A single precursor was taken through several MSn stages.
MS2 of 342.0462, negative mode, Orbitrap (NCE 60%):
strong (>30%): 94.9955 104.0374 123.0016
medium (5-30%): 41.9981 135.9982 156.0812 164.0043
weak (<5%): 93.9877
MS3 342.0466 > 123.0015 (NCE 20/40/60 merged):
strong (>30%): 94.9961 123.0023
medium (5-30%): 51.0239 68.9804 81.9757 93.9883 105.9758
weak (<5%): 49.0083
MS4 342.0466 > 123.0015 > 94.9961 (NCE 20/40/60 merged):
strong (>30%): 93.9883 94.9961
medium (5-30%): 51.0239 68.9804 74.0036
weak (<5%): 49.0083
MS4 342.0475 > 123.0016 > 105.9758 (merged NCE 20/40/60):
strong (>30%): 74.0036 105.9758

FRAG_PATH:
C17H13ClN3OS- -(C12H10ClNO)-> C5H3N2S- -(N2)-> C5H3S-
C17H13ClN3OS- -(C12H10ClNO)-> C5H3N2S- -(H3N)-> C5NS-
ADDUCT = [M-H]-
FORMULA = C17H14ClN3OS
SMILES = O=C(CNc1cccc2ccccc12)NN=Cc1ccc(Cl)s1
